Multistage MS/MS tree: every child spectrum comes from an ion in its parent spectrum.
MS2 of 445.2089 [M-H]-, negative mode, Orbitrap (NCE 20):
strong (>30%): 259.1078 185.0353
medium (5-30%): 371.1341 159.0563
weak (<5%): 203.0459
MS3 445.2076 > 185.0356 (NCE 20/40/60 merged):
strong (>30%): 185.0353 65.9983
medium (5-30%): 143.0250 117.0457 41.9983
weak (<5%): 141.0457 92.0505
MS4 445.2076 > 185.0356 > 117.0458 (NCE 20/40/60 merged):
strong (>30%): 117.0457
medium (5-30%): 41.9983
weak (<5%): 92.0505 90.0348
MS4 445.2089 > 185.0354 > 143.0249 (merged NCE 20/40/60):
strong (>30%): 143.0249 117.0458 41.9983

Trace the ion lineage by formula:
C22H29N4O6- -(C12H24N2O4)-> C10H5N2O2- -(C3O2)-> C7H5N2-
C22H29N4O6- -(C12H24N2O4)-> C10H5N2O2- -(C2H2O)-> C8H3N2O-
Empirical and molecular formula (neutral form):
C22H30N4O6
Any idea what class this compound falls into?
Benzenoids > Benzene and substituted derivatives > Phenylcarbamic acid esters
Inferred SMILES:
CC(C)(C)OC(=O)Nc1ccc(-c2cc(C(=O)NCCCCCCC(=O)NO)no2)cc1
